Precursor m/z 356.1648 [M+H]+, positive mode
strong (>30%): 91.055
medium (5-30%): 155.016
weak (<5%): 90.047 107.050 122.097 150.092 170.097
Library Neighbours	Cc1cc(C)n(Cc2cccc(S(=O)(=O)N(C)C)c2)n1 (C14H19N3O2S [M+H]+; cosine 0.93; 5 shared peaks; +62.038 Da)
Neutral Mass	355.1566
Candidate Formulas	C13H26FN3O5S (-0.6 ppm), C14H19F2N7O2 (+2.0 ppm), C16H25N3O4S (+2.7 ppm), C11H23F2N7O2S (-7.5 ppm), C12H18F5N7 (+8.8 ppm); 58 CHNOPSFCl formulas within 10 ppm
Formula	C16H25N3O4S
Fragments	155.016 C7H7O2S+; 91.055 C7H7+
Diagnostic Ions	91.055 = benzyl/tropylium
Smiles	COCC1(C(N)=O)CCCN1Cc1cccc(S(=O)(=O)N(C)C)c1
Instrument	Bruker timsTOF Pro 2
Collision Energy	60 eV
Ccs	186.3
